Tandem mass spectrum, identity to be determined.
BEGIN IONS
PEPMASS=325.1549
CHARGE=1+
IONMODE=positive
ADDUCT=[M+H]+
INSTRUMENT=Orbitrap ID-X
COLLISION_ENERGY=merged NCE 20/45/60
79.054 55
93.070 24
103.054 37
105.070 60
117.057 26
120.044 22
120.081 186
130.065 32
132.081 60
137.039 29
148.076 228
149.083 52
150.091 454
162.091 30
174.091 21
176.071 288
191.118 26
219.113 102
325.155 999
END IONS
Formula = C19H20N2O3
Rdbe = 11
Smiles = O=C(c1cc(=O)[nH]c2c1CCCC2)N1CCOc2ccccc2C1
